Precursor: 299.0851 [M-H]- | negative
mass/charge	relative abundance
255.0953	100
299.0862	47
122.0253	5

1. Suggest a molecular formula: C13H14F2N2O4
2. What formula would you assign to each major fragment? 255.0953 C12H13F2N2O2-; 122.0253 C6H4NO2-
3. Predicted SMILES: CC1(C(F)F)CN(C(=O)c2ccc(C(=O)O)nc2)CCO1
4. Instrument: Bruker timsTOF Pro 2
5. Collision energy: 20 eV
6. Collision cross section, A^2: 175.7
